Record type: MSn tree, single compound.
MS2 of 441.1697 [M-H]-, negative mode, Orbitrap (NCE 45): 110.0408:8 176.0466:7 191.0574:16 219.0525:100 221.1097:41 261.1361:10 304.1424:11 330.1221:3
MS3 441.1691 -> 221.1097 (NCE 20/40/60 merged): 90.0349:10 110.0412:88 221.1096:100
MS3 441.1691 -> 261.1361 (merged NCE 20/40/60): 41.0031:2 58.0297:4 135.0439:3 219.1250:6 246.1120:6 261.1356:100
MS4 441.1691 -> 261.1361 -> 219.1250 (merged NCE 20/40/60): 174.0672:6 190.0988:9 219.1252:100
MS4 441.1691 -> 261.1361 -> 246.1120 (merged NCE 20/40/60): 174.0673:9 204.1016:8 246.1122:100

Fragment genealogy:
C21H22FN6O4- -(C9H8N4O3)-> C12H14FN2O-
1. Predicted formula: C21H23FN6O4
2. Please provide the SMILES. Cn1c(=O)[nH]c(=O)c2[nH]c(CCC(=O)N3CCC(C(=O)Nc4cccc(F)c4)CC3)nc21
